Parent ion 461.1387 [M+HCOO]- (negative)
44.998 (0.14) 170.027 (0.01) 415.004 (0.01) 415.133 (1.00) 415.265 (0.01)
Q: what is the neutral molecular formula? C21H24N2O5S. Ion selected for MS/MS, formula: C22H25N2O7S-. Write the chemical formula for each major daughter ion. 415.133 C21H23N2O5S-. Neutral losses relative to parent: CH2O2 (formic acid from the adduct) to 415.133. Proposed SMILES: N(C(=O)C1CCN(S(=O)(=O)c2ccc(C)cc2)CC1)c1ccc2c(c1)OCCO2. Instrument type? Orbitrap ID-X. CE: NCE 15%.
